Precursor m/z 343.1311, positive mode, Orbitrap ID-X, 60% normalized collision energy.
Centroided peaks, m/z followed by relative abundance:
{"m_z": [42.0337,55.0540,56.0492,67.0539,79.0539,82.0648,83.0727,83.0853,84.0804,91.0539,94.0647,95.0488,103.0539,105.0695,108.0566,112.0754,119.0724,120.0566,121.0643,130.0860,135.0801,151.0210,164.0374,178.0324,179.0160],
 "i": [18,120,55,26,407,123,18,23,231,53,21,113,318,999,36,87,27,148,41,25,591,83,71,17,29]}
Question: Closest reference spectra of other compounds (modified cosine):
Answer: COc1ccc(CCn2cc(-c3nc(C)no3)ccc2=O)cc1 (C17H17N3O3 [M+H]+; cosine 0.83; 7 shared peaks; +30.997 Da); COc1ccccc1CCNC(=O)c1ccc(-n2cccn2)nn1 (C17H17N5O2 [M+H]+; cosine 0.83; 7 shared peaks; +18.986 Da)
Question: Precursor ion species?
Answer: [M+H]+
Question: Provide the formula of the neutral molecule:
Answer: C15H22N2O5S
Question: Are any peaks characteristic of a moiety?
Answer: 84.0804 = tetrahydropyridinium (piperidine type)
Question: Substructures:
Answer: carboxylic acid, methoxy, sulfonamide, benzene ring, piperidine
Question: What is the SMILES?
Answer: COc1cccc(CCNS(=O)(=O)N2CCC(C(=O)O)CC2)c1
